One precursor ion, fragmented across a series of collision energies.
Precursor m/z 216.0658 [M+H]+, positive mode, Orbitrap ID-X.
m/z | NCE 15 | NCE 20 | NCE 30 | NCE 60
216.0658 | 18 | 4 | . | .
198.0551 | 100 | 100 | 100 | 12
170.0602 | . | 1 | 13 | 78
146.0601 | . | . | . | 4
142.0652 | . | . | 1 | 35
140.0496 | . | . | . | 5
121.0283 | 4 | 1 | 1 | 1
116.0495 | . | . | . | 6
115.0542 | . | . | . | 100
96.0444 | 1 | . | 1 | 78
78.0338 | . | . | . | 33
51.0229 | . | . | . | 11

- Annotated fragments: 198.0551 C12H8NO2+, 170.0602 C11H8NO+, 142.0652 C10H8N+, 96.0444 C5H6NO+, 78.0338 C5H4N+
- Chemical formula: C12H9NO3
- SMILES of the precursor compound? O=C(O)c1ccccc1Oc1ccccn1
- Identified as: 2-(pyridin-2-yloxy)benzoic acid
